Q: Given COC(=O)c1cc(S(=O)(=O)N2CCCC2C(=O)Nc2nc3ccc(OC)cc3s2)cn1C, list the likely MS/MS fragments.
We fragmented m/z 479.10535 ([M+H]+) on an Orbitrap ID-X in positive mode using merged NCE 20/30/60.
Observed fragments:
mz_values: [70.06497, 131.06027, 138.05490, 154.04974, 181.04288, 202.01684, 261.11329, 271.07469, 349.12310, 479.10483]
intensity_values: [4, 4, 5, 75, 4, 88, 7, 100, 2, 47]
label: ["C4H8N+", null, "C7H8NO2+", null, "C8H9N2OS+", "C7H8NO4S+", null, "C11H15N2O4S+", null, "C20H23N4O6S2+"]
